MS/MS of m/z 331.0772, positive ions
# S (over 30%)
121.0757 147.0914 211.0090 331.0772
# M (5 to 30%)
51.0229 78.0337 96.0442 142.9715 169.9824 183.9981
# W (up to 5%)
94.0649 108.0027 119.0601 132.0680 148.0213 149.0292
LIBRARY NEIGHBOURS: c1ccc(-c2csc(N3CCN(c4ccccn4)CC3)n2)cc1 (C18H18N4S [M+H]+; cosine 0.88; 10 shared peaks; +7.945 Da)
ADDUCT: [M+H]+
NEUTRAL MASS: 330.0706
FORMULA: C16H15ClN4S
SMILES: C1CN(c2nc3c(Cl)cccc3s2)CCN1c1ccccn1
NAME: 4-chloro-2-[4-(pyridin-2-yl)piperazin-1-yl]-1,3-benzothiazole
INSTRUMENT: Orbitrap ID-X, MSn scans merged into one pseudo-MS2
COLLISION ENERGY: stepped or merged NCE 20/30/40/45/60
